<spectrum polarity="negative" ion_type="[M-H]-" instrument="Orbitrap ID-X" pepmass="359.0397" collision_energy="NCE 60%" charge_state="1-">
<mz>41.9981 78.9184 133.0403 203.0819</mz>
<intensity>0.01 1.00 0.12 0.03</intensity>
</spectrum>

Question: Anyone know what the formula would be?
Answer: C17H17BrN2O2
Question: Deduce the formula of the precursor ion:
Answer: C17H16BrN2O2-
Question: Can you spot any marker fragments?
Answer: 78.9184 = bromide
Question: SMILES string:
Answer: c1cccc(Br)c1C(=O)Nc1cccc(NC(=O)CCC)c1
